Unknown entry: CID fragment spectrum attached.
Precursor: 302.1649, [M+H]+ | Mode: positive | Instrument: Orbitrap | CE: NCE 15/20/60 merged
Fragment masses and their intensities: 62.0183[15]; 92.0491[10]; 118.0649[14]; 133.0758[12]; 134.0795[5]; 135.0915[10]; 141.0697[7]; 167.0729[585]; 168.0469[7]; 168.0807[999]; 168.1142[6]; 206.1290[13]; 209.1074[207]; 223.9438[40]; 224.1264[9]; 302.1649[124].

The [M+H]+ assignment implies a neutral mass of 302.1649 - 1.0073 = 301.1576 Da.
My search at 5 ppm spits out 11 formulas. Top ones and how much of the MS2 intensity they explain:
C10H17F2N9 +0.4 ppm, 95%
C20H19N3 -0.9 ppm, 95%
C12H23N5O2S +1.3 ppm, 5%
C7H18F3N9O -3.4 ppm, 54%
C17H20FN3O -4.7 ppm, 96%
Tied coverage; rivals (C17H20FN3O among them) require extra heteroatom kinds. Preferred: C20H19N3, -0.9 ppm, RDBE 13.
Consistent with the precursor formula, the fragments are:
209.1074 C14H13N2+, loss of C6H7N
168.0807 C12H10N+, loss of C8H10N2
167.0729 C12H9N+, loss of C8H11N2
Product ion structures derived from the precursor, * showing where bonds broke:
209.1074 *C(C)=NN(c1ccccc1)c1ccccc1
168.0807 *N(c1ccccc1)c1ccccc1
167.0729 *N(c1ccccc1)c1ccccc1
Correct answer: CC(=NN(c1ccccc1)c1ccccc1)c1ccc(N)cc1 with formula C20H19N3
